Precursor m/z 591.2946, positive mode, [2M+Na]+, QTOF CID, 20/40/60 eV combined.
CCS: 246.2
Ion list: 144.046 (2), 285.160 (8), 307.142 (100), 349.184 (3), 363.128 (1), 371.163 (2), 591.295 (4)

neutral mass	284.1525
formula	C17H20N2O2
fragments	307.142 C17H20N2NaO2+
rdbe	9
smiles	O=C(c1ccc2cc[nH]c2c1)N1CCOC2CCCCC21
